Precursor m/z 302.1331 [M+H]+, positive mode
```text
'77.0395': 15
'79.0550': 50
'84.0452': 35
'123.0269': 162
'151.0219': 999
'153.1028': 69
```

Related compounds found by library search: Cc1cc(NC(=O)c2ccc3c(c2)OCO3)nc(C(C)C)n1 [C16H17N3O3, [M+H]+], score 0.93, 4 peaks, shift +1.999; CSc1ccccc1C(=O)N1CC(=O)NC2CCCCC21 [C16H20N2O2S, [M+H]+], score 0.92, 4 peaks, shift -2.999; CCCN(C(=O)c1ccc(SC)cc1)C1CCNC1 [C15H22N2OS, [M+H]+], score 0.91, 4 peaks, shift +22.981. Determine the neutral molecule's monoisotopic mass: 301.1249. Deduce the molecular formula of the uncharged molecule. C16H19N3OS. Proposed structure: CSc1ccc(C(=O)Nc2cc(C)nc(C(C)C)n2)cc1. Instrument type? Bruker timsTOF Pro 2. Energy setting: 40 eV. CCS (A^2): 180.9.
